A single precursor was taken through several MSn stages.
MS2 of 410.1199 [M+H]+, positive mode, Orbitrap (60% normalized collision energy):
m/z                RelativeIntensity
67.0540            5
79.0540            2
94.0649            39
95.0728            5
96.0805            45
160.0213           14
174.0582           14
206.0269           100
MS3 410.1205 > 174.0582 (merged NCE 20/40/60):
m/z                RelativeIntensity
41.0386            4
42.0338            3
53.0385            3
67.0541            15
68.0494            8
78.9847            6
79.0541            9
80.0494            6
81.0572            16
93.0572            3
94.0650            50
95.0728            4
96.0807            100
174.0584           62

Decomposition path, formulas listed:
C18H24N3O4S2+ -(C11H12N2O2S)-> C7H12NO2S+
Formula: C18H23N3O4S2
Smiles: COC1(CNC(=O)c2csc(-c3ccccc3)n2)CCN(S(C)(=O)=O)CC1
